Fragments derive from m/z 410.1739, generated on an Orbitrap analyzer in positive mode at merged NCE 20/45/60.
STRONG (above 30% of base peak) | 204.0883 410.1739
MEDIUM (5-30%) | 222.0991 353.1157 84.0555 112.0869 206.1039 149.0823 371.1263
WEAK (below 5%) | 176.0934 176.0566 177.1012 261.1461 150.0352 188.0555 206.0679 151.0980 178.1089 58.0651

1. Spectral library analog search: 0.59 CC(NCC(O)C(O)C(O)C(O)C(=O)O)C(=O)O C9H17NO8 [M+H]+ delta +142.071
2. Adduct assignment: [M+H]+
3. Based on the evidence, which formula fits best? C20H20FN7O2
4. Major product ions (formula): 353.1157 C17H14FN6O2+
5. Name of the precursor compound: elzovantinib
6. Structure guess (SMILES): O=C1NCC(C)Oc2ccc(F)c(C#N)c2CN(CC)c2ccn3nc(N)c1c3n2
